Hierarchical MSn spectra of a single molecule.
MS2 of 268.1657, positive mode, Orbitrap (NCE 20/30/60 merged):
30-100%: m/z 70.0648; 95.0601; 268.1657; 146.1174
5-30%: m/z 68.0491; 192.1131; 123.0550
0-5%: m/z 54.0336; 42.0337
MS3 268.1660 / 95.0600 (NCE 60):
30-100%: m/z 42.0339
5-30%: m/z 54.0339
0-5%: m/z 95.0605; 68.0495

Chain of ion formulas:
C13H22N3O3+, minus C8H15NO3 gives C5H7N2+
{"adduct": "[M+H]+", "formula": "C13H21N3O3", "smiles": "COCCOC1CCN(C(=O)Cc2cnn(C)c2)C1"}
